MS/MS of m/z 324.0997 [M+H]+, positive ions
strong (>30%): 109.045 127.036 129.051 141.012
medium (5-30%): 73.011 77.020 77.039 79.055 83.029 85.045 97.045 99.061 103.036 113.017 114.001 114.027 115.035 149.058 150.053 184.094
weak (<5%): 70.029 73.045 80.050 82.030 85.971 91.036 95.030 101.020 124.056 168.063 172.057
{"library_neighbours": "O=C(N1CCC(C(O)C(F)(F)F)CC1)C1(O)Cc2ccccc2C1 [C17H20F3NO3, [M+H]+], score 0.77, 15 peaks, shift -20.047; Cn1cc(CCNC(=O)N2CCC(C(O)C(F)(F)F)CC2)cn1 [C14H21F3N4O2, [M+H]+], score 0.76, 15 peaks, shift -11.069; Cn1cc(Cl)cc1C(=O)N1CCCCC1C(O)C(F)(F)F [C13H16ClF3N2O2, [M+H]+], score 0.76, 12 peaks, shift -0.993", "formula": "C12H16F3N3O2S", "fragments": "184.094 C7H13F3NO+; 150.053 C6H7F3N+; 141.012 C5H5N2OS+; 129.051 C7H7F2+; 77.020 C3H3F2+", "rdbe": "5", "groups": "alcohol, urea, piperidine, thiazole, trifluoromethyl", "smiles": "Cc1cnc(NC(=O)N2CCC(C(O)C(F)(F)F)CC2)s1", "name": "N-(5-methyl-1,3-thiazol-2-yl)-4-(2,2,2-trifluoro-1-hydroxyethyl)piperidine-1-carboxamide", "instrument": "Bruker timsTOF Pro 2", "collision_energy": "60 eV", "ccs": "172.2"}
